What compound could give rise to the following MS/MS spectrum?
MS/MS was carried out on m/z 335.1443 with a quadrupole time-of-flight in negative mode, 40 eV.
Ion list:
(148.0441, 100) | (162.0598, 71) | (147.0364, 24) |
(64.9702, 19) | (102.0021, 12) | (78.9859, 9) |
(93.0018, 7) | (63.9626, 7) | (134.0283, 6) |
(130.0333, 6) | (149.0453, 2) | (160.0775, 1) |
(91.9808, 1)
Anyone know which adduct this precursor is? [M-H]-. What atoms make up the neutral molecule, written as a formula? C17H24N2O3S. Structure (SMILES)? O=C(NCCS(=O)(=O)NCC1CCC1)C1CC1c1ccccc1.
